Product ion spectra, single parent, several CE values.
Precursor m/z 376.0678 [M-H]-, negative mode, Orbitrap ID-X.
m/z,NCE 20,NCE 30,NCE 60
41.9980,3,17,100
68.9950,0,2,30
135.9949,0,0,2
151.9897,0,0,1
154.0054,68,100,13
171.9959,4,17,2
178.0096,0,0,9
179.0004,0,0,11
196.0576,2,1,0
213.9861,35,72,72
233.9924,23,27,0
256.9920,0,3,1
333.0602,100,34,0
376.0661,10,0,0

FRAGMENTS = 41.9980 CNO-
FORMULA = C15H15ClF3N3O3
SMILES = CCCCN1C(=O)NC(NC(=O)c2cccc(Cl)c2)(C(F)(F)F)C1=O
